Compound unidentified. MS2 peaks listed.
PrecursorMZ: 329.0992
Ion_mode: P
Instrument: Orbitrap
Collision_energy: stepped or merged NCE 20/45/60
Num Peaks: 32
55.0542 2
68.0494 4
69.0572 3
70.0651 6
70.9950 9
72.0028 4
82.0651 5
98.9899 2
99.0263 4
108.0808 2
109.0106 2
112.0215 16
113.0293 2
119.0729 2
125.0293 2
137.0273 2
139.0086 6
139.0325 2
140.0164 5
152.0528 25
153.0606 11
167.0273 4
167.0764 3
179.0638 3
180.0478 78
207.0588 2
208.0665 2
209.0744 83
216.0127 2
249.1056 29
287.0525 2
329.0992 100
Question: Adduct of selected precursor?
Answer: [M+H]+
Question: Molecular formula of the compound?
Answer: C14H20N2O3S2
Question: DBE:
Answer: 6
Question: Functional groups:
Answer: amide, pyrrolidine, thiazole
Question: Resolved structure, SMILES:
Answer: Cc1nc(CC2CC2)sc1C(=O)N1CCC(S(C)(=O)=O)C1
